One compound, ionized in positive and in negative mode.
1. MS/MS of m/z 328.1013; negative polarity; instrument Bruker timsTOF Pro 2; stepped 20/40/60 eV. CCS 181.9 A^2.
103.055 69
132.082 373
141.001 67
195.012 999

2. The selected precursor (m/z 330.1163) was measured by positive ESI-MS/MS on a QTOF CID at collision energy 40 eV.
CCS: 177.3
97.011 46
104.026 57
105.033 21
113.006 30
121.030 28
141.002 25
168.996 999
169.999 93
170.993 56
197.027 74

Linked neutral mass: 329.1086 from 328.1013 as [M-H]-; 329.1090 from 330.1163 as [M+H]+
Which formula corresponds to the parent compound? C18H19NO3S. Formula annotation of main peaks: from the [M-H]- precursor, 195.012 C9H7O3S-; 141.001 C6H5O2S-; 132.082 C9H10N-; 103.055 C8H7-. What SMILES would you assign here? CCS(=O)(=O)c1ccccc1C(=O)Nc1ccc2c(c1)CCC2.
